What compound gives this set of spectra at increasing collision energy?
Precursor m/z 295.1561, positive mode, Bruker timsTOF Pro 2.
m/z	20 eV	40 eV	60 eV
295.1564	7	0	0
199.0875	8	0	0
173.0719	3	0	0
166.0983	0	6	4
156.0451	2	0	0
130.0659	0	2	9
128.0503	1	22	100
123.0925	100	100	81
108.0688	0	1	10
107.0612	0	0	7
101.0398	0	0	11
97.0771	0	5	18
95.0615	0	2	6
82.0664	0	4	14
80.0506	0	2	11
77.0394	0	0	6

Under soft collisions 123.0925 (C7H11N2+) leads; under hard collisions 128.0503 (C9H6N+) leads.
Which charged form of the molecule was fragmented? [M+H]+
Empirical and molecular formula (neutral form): C17H18N4O
Putative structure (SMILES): N(C(=O)c1ccc2ccccc2n1)C(C)c1cnn(C)c1C
What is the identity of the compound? N-[1-(1,5-dimethyl-1H-pyrazol-4-yl)ethyl]quinoline-2-carboxamide
